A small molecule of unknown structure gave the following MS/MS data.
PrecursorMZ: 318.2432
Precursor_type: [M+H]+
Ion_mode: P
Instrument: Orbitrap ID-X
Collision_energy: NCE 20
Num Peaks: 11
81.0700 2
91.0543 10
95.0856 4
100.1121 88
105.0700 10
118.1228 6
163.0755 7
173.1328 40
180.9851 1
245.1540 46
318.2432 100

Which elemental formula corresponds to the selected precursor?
C20H32NO2+
Assigned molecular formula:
C20H31NO2
Index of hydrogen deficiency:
6
Groups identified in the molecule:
ester, tertiary amine, benzene ring
Deduced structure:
CCN(CC)CCOC(=O)C(c1ccccc1)C1CCCCC1
Name:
drofenine
